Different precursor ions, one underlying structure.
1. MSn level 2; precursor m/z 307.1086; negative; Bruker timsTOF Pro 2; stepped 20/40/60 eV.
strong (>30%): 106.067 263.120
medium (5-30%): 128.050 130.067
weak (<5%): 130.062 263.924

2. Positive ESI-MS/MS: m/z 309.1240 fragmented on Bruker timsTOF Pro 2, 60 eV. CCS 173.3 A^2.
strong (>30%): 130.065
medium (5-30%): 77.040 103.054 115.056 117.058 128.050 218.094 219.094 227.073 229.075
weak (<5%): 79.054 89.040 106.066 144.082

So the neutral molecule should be 308.1159 from 307.1086 as [M-H]-, 308.1167 from 309.1240 as [M+H]+.
Question: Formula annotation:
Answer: C18H16N2O3
Question: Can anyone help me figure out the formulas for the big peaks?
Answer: from the [M+H]+ precursor, 219.094 C15H11N2+, 130.065 C9H8N+, 128.050 C9H6N+, 103.054 C8H7+, 77.040 C6H5+
Question: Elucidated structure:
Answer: C(C(=O)Nc1cccc(CC(=O)O)c1)c1c[nH]c2ccccc12
